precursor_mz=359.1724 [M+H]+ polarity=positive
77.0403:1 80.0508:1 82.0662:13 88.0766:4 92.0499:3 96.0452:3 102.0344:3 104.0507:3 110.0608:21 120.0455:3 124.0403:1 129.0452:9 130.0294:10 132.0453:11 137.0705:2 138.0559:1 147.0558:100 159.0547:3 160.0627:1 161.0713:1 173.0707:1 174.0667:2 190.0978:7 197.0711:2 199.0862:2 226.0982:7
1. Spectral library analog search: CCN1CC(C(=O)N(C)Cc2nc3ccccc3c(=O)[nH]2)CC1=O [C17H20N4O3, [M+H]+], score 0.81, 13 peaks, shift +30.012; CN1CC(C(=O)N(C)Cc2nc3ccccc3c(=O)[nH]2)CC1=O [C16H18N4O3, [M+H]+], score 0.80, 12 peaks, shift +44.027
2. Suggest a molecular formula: C18H22N4O4
3. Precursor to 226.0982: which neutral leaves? C5H11NO3
4. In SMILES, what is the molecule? COCCN1CC(C(=O)N(C)Cc2nc3ccccc3c(=O)[nH]2)CC1=O
5. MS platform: Bruker timsTOF Pro 2
6. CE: 60 eV
7. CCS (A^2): 180.1
